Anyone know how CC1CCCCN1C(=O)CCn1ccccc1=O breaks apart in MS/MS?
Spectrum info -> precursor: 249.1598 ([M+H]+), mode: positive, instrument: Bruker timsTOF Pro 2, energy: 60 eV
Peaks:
 Product m/z       Height
      96.045          999
      78.035          503
     100.113          308
      98.097          151
      83.086           73
     154.123           61
      84.045           43
      72.045           28
      81.070           21
CCS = 156.3
